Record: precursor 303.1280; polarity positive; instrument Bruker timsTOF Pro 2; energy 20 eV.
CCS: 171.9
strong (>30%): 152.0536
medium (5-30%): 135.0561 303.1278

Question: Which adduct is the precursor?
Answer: [M+H]+
Question: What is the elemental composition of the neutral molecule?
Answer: C15H18N4OS
Question: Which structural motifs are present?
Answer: amide, pyrazole, thiazole
Question: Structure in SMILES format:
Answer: O=C(NC1(c2nccs2)CCCC1)c1cc(C2CC2)[nH]n1
